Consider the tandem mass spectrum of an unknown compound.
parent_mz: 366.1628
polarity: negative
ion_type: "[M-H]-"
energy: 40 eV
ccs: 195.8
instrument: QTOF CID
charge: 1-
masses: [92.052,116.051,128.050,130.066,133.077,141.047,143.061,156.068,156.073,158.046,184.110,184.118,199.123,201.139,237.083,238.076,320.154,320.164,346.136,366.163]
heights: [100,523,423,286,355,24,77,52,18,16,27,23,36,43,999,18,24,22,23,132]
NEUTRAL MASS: 367.1696
PRECURSOR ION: C21H21FN3O2-
FRAGMENTS: 237.083 C15H10FN2-; 156.068 C10H8N2-; 143.061 C9H7N2-; 128.050 C9H6N-
FORMULA: C21H22FN3O2
SMILES: Fc1ccc(-c2nn(-c3ccccc3)cc2CNC(C(=O)O)C(C)C)cc1
